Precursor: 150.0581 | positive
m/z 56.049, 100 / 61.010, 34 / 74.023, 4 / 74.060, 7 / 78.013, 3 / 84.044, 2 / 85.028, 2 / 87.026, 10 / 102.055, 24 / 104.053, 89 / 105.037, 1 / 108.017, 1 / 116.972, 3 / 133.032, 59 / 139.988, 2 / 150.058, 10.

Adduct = [M+H]+
Candidate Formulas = C5H11NO2S (-1.5 ppm), C3H5F2N5 (-3.2 ppm)
Formula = C5H11NO2S
Class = Amino acids, peptides, and analogues
Np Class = Amino acids and Peptides / Small peptides / Aminoacids
Smiles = C(=O)(O)C(N)CCSC
Name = methionine
Reported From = Caenorhabditis elegans, Homo sapiens, Escherichia coli, among others
Instrument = Orbitrap ID-X
Collision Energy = NCE 20%
